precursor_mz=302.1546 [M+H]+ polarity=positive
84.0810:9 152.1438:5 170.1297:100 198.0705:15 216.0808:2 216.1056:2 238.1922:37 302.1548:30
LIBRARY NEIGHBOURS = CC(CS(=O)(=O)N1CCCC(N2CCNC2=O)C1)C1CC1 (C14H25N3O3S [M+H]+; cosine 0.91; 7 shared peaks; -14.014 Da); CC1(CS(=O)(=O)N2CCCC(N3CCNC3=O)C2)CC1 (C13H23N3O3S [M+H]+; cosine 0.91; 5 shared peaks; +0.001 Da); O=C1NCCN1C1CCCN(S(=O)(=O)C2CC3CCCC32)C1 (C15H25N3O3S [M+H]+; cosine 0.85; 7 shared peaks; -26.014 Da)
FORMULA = C13H23N3O3S
FRAGMENTS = 198.0705 C8H12N3OS+; 170.1297 C8H16N3O+; 84.0810 C5H10N+
SMILES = CC1CC(S(=O)(=O)N2CCCC(N3CCNC3=O)C2)C1
NAME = 1-{1-[(3-methylcyclobutyl)sulfonyl]piperidin-3-yl}imidazolidin-2-one
INSTRUMENT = Bruker timsTOF Pro 2
COLLISION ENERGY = 20 eV
